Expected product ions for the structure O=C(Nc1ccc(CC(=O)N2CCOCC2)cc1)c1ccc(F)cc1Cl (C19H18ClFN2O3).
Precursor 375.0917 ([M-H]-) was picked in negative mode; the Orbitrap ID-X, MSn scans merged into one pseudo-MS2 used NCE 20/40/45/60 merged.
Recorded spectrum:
41.998 / 11 = CNO-, 102.035 / 5 = C7H4N-, 108.985 / 14 = C6H2Cl-, 128.991 / 8 = C6H3ClF-, 130.030 / 6 = C8H4NO-, 131.038 / 6, 132.045 / 39 = C8H6NO-, 158.025 / 57 = C9H4NO2-, 196.007 / 100, 245.093 / 10 = C13H13N2O3-, 375.092 / 30 = C19H17ClFN2O3-
